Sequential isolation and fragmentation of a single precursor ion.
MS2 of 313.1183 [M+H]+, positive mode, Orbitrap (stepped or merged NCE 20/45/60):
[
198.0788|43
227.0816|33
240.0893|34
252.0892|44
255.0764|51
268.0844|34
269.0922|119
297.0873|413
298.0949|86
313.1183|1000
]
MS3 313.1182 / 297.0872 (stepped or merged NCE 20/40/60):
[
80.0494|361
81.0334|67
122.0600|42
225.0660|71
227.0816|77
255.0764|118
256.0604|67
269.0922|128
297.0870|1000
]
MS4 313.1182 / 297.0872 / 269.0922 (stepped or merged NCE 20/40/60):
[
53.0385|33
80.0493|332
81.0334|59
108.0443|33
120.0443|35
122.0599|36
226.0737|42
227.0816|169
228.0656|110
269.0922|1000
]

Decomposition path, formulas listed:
C17H17N2O4+, minus CH4 gives C16H13N2O4+, minus CO gives C15H13N2O3+
What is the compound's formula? C17H16N2O4. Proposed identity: N-[2-(3,4-dimethoxyphenyl)-1,3-benzoxazol-6-yl]acetamide. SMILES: COc1ccc(-c2nc3ccc(NC(C)=O)cc3o2)cc1OC.
